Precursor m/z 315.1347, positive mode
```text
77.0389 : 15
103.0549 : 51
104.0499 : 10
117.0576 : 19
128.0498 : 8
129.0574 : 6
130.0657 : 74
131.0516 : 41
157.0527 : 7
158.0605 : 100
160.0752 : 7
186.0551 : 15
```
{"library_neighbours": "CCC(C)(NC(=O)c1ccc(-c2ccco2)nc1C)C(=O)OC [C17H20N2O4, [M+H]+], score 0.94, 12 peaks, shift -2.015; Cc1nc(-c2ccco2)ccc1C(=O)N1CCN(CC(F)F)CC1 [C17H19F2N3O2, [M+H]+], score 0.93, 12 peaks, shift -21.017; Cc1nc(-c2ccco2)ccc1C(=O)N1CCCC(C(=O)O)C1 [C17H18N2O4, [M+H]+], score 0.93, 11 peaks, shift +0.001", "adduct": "[M+H]+", "formula": "C17H18N2O4", "smiles": "Cc1nc(-c2ccco2)ccc1C(=O)N1CCCCC1C(=O)O", "name": "1-[6-(furan-2-yl)-2-methylpyridine-3-carbonyl]piperidine-2-carboxylic acid", "instrument": "Bruker timsTOF Pro 2", "collision_energy": "60 eV"}
